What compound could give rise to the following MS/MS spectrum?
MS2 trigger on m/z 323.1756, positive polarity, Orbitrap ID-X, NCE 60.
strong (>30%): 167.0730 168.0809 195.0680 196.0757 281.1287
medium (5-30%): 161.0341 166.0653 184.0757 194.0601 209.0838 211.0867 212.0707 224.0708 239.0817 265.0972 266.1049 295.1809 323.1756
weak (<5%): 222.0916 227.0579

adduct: [M+H]+
formula: C20H22N2O2
groups: amide, benzene ring, pyridine, furan
smiles: CCCCCCNC(=O)c1cc(-c2ccco2)nc2ccccc12
name: 2-(furan-2-yl)-N-hexylquinoline-4-carboxamide
